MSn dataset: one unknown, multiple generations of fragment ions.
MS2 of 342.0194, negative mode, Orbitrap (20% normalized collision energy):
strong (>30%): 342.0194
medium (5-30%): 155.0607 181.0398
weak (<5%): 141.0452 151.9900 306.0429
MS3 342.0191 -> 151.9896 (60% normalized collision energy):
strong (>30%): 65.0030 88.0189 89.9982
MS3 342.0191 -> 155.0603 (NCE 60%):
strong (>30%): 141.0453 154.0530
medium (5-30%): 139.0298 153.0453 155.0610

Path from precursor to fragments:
C17H10Cl2N3O- -(C7H3Cl2NO)-> C10H7N2-
ADDUCT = [M-H]-
FORMULA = C17H11Cl2N3O
SMILES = N#Cc1cn(CC(=O)Nc2cccc(Cl)c2Cl)c2ccccc12
